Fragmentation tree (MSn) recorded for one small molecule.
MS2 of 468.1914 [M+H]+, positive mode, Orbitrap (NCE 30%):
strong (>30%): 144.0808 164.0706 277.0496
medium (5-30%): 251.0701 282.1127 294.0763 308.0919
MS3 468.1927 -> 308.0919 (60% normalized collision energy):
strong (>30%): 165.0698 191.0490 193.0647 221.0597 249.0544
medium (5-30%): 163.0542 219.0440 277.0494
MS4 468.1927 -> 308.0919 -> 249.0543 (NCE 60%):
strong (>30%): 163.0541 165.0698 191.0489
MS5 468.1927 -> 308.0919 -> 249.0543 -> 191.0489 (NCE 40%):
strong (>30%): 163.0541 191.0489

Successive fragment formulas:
C28H26N3O4+ -(C10H12N2)-> C18H14NO4+ -(C2H5NO)-> C16H9O3+ -(C2H2O2)-> C14H7O+
{"formula": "C28H25N3O4", "smiles": "CN1C(=O)c2ccccc2C(C(=O)NCCc2c[nH]c3ccccc23)C1c1ccc2c(c1)OCO2"}
